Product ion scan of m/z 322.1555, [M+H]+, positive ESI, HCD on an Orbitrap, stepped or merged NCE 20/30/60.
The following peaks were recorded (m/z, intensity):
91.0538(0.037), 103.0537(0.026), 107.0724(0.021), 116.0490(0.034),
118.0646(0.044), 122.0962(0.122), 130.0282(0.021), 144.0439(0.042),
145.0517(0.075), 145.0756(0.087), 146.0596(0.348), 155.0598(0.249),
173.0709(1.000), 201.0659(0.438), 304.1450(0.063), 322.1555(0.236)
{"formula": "C19H19N3O2", "smiles": "N(C(=O)Cc1nn(C)c(=O)c2ccccc12)c1ccc(C)cc1C"}
